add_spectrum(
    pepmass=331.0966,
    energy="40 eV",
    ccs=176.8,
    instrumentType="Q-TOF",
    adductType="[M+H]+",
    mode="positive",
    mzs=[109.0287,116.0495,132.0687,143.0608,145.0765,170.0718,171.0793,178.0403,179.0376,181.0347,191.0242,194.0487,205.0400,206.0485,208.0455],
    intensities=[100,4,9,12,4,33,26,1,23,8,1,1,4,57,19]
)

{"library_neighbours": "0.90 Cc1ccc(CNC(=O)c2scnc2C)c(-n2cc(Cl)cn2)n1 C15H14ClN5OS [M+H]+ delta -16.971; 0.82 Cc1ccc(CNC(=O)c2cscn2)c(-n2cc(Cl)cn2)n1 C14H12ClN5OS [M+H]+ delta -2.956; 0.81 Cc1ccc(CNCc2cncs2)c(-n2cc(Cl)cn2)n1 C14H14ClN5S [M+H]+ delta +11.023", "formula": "C16H15ClN4O2", "fragments": "206.0485 C10H9ClN3+; 170.0718 C10H8N3+; 109.0287 C6H5O2+", "smiles": "o1ccc(C(=O)NCc2ccc(C)nc2-n2cc(Cl)cn2)c1C"}
